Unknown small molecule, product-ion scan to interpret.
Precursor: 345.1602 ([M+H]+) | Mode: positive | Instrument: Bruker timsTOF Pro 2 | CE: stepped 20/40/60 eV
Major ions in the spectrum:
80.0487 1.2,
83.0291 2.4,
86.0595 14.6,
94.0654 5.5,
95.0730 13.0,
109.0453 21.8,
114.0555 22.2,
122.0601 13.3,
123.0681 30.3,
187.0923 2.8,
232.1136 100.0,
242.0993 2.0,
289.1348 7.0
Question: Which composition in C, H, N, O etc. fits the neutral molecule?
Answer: C19H21FN2O3
Question: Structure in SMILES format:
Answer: CCC(=O)NCC(=O)Nc1ccc(OCc2cccc(F)c2)cc1C
